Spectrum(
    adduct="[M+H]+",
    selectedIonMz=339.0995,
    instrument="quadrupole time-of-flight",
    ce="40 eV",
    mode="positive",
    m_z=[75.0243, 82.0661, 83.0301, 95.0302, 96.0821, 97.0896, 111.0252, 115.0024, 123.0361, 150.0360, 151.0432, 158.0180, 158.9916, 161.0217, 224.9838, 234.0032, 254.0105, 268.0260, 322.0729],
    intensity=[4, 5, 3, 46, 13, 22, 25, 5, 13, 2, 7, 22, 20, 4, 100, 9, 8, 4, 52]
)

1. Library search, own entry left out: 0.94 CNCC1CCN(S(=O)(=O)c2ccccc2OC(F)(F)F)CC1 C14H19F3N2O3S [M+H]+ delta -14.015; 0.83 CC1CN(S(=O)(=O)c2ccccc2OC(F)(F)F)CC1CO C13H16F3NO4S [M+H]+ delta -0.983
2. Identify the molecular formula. C13H17F3N2O3S
3. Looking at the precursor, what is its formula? C13H18F3N2O3S+
4. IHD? 5
5. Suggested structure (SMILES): NCC1CCN(S(=O)(=O)c2ccccc2OC(F)(F)F)CC1
